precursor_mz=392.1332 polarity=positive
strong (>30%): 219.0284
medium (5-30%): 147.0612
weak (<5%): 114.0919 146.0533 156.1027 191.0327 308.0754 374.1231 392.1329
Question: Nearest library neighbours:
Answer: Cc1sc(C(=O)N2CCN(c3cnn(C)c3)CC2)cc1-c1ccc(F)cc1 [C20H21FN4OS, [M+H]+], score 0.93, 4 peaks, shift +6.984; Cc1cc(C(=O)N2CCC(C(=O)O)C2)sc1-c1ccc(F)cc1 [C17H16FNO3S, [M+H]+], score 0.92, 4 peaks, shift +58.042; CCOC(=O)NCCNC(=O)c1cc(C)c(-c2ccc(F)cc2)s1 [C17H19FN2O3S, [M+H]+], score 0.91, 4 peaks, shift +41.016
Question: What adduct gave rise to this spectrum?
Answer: [M+H]+
Question: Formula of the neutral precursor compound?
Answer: C20H22FNO4S
Question: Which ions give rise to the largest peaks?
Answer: 219.0284 C12H8FOS+
Question: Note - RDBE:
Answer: 10
Question: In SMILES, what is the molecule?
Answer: Cc1sc(C(=O)N(CCC(=O)O)C2CCOCC2)cc1-c1ccc(F)cc1
Question: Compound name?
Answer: 3-{1-[4-(4-fluorophenyl)-5-methylthiophen-2-yl]-N-(oxan-4-yl)formamido}propanoic acid
Question: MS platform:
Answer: Bruker timsTOF Pro 2
Question: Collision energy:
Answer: stepped 20/40/60 eV
Question: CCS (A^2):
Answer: 194.3
